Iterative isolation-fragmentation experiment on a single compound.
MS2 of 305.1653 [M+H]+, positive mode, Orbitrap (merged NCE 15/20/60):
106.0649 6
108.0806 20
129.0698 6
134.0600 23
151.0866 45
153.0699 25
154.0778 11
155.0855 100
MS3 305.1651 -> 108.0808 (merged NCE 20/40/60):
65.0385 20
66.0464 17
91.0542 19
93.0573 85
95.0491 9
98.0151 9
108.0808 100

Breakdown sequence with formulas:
C20H21N2O+ -(C13H11NO)-> C7H10N+
1. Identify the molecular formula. C20H20N2O
2. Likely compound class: Naphthalenes
3. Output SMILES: Cc1ccc(N)cc1C(=O)NC(C)c1cccc2ccccc12
